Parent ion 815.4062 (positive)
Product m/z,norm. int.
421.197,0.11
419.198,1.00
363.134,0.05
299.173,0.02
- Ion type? [2M+Na]+
- Neutral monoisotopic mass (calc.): 396.2083
- So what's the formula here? C20H32N2O4S
- Assigned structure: CCCCN1CCOCC1C(=O)Nc1cccc(CS(=O)(=O)C(C)(C)C)c1
- Instrument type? Bruker timsTOF Pro 2
- Which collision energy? 40 eV
- CCS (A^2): 281.8
